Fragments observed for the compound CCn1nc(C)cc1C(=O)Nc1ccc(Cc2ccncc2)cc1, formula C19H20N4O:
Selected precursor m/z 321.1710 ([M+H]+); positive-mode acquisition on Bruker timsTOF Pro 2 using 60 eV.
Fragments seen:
moz = 109.0401 | rel = 100 / moz = 169.0891 | rel = 54 / moz = 211.0870 | rel = 43 / moz = 168.0800 | rel = 22 / moz = 185.1070 | rel = 21 / moz = 167.0728 | rel = 20 / moz = 183.0917 | rel = 17 / moz = 93.0576 | rel = 14 / moz = 184.0999 | rel = 14 / moz = 210.0785 | rel = 10 / moz = 166.0656 | rel = 9 / moz = 156.0814 | rel = 9 / moz = 83.0602 | rel = 9
